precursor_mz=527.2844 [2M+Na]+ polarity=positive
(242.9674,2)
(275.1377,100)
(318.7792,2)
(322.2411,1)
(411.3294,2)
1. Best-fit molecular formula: C13H20N2O3
2. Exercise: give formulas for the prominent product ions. 275.1377 C13H20N2NaO3+
3. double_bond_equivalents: 5
4. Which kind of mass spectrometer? Bruker timsTOF Pro 2
5. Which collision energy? 60 eV
6. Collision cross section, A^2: 220.8
